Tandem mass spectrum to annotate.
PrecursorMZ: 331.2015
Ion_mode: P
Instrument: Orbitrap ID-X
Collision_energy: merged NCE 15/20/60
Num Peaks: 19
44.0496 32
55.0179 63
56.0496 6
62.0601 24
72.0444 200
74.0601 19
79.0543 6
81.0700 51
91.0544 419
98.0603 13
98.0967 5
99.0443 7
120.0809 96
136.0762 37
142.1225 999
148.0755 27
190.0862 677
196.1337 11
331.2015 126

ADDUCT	[M+H]+
FORMULA	C19H26N2O3
SMILES	c1(CC(=O)NCCC(=O)N2CCOC3CCCCC32)ccccc1
